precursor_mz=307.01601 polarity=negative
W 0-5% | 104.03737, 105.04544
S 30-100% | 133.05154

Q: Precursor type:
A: [M-H]-
Q: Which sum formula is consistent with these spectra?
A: C13H10Cl2N4O
Q: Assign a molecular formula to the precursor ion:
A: C13H9Cl2N4O-
Q: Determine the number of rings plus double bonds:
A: 10
Q: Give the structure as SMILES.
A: Oc1c(Cl)cc(Cl)cc1CNc1ccc2n[nH]nc2c1
Q: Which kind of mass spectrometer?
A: Orbitrap ID-X
Q: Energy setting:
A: NCE 30%
